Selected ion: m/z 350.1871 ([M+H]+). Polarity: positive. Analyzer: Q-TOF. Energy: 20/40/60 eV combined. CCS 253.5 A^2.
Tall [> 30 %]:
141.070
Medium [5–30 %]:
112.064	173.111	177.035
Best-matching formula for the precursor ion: C21H24N3O2+. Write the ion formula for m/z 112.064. C5H8N2O+. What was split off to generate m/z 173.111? C10H11NO2. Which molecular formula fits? C21H23N3O2. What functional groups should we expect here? alcohol; nitrile; urea; benzene ring; piperidine. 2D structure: N#Cc1ccccc1-c1ccc(CNC(=O)N2CCCC(CO)C2)cc1. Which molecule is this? N-({2'-cyano-[1,1'-biphenyl]-4-yl}methyl)-3-(hydroxymethyl)piperidine-1-carboxamide.
